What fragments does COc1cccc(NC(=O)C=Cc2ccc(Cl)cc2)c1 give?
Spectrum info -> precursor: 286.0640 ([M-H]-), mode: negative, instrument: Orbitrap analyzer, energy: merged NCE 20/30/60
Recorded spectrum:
abundant [> 30 %]: 286.0630 [C16H13ClNO2-]
less abundant [5–30 %]: 134.0243 [C7H4NO2-], 270.0316 [C15H9ClNO2-], 41.9981 [CNO-], 107.0373 [C6H5NO-], 122.0606 [C7H8NO-], 160.0401 [C9H6NO2-]
low abundance [≤ 5 %]: 271.0388 [C15H10ClNO2-], 174.0548 [C10H8NO2-]
